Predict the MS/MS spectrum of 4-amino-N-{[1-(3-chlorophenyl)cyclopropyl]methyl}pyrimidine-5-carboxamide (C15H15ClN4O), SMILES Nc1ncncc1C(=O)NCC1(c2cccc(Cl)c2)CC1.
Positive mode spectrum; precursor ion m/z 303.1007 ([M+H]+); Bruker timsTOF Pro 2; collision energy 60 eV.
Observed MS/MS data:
**MAJOR [>30%]** 95.025 / 101.039 [C8H5+] / 102.047 [C8H6+] / 115.055 [C9H7+] / 122.036 [C5H4N3O+] / 125.016 [C7H6Cl+] / 128.063 [C10H8+] / 129.071 [C10H9+] / 130.078 [C10H10+] / 137.016 [C8H6Cl+]
**MODERATE [5-30%]** 68.015 / 75.024 [C6H3+] / 89.040 [C7H5+] / 94.041 [C4H4N3+] / 121.052 [C5H5N4+] / 127.055 [C10H7+]
CCS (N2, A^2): 170.2
